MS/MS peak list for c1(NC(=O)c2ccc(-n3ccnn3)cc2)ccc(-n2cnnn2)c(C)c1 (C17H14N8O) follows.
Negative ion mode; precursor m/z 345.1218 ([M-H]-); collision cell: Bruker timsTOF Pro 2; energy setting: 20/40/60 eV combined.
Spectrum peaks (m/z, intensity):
#peak_mz  height  label
115.042  5  C8H5N-
116.050  33  C8H6N-
117.048  4
129.046  3  C8H5N2-
144.057  10  C8H6N3-
145.064  23
158.036  10
172.052  83  C9H6N3O-
248.084  3  C15H10N3O-
249.091  19
262.099  4  C16H12N3O-
289.110  100
290.107  30
302.094  6
317.117  14
345.123  15  C17H13N8O-
Collision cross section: 188.7
